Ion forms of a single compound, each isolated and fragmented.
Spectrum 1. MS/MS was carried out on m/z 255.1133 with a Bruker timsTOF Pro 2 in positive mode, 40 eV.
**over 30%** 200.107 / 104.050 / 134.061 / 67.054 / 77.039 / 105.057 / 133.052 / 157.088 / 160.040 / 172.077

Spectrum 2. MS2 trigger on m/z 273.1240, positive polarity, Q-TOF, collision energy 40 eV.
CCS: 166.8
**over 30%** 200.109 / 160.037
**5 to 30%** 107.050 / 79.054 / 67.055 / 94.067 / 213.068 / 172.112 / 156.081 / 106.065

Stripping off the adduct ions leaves 272.1166 from 255.1133 as [M+H-H2O]+, 272.1167 from 273.1240 as [M+H]+.
Formula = C15H16N2O3
Fragments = from the [M+H]+ precursor, 200.109 C13H14NO+, 107.050 C7H7O+, 94.067 C6H8N+, 79.054 C6H7+, 67.055 C5H7+
Name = 3-(1-cyanocyclopentaneamido)-4-methylbenzoic acid
Smiles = O=C(O)c1ccc(C)c(NC(=O)C2(C#N)CCCC2)c1
